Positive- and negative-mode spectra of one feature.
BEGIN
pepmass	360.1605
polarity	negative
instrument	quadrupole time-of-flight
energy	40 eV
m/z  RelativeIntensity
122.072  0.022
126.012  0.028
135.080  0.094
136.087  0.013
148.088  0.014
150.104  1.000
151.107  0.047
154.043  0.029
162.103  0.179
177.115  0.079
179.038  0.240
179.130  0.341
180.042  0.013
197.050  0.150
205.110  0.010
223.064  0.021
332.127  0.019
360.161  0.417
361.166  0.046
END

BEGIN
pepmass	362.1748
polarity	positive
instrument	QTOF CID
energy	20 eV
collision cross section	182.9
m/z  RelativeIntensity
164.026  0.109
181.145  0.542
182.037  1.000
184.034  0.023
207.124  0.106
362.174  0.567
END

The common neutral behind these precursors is 361.1678 from 360.1605 as [M-H]-, 361.1675 from 362.1748 as [M+H]+.
Q: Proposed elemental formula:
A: C18H24ClN5O
Q: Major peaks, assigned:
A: from the [M+H]+ precursor, 207.124 C10H15N4O+; 182.037 C9H9ClNO+; 181.145 C9H17N4+; 164.026 C9H7ClN+
Q: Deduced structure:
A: CCNc1ccc(Cl)cc1C(=O)N1CCC(c2n[nH]c(CC)n2)CC1
Q: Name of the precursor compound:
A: 4-chloro-N-ethyl-2-[4-(5-ethyl-1H-1,2,4-triazol-3-yl)piperidine-1-carbonyl]aniline
